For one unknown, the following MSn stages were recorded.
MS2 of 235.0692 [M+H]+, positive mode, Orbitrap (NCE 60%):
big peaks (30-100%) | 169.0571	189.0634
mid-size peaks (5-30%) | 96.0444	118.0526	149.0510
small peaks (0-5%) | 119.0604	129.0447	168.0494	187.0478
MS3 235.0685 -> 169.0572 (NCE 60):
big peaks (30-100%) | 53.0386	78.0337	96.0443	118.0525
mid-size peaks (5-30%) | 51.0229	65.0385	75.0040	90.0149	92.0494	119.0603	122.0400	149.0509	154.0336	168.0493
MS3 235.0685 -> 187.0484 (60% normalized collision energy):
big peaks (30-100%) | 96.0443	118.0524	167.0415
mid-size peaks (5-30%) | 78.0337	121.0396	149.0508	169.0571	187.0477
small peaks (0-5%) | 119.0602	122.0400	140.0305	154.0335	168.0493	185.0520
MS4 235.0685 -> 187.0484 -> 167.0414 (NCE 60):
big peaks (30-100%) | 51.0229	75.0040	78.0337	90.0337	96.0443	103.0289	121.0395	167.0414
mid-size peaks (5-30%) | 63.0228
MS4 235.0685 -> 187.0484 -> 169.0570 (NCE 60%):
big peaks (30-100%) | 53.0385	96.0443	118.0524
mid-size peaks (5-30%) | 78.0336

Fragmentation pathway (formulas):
C9H10F3N2O2+ -(CH3FO2)-> C8H7F2N2+
C9H10F3N2O2+ -(CH4O2)-> C8H6F3N2+ -(FH)-> C8H5F2N2+
- Give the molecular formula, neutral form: C9H9F3N2O2
- Canonical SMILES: O=C(O)C1CCCn2cc(C(F)(F)F)nc21
